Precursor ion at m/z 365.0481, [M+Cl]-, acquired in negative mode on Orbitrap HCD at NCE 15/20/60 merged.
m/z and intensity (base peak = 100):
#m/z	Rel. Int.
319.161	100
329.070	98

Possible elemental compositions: C15H14N4O3S (+0.1 ppm), C13H8F2N8O (-0.7 ppm), C16H20Cl2O3 (-0.8 ppm), C10H15ClN8OS (+2.7 ppm), C14H18O7S (+4.2 ppm); 42 CHNOPSFCl formulas within 5 ppm
What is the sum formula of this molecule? C15H14N4O3S
What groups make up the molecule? amide, alcohol, benzene ring, thiazole
Any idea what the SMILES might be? O=C(NC(CO)CO)c1nccnc1-c1nc2ccccc2s1
